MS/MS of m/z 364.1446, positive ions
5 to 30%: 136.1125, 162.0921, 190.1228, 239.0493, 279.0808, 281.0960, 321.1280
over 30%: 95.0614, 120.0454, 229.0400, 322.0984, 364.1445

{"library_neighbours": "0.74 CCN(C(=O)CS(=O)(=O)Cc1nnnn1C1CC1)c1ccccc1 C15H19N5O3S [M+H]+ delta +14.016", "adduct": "[M+H]+", "formula": "C16H21N5O3S", "smiles": "c1(N(C(=O)CS(=O)(=O)Cc2nnnn2C2CC2)C(C)C)ccccc1", "name": "2-[(1-cyclopropyl-1H-1,2,3,4-tetrazol-5-yl)methanesulfonyl]-N-phenyl-N-(propan-2-yl)acetamide", "instrument": "Bruker timsTOF Pro 2", "collision_energy": "20 eV", "ccs": "181.7"}
